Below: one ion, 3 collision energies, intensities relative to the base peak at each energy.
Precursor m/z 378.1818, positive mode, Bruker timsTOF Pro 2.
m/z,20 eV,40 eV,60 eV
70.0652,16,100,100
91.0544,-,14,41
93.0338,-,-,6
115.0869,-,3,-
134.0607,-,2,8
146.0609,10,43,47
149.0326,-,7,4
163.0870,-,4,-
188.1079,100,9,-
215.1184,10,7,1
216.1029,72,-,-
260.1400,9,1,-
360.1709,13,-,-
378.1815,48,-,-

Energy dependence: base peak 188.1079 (C12H14NO+) at low CE -> 70.0652 (C4H8N+) at high CE.
Name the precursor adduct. [M+H]+. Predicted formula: C22H23N3O3. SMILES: O=C(NCCc1nc2ccccc2o1)C1CCCN1C(=O)Cc1ccccc1.
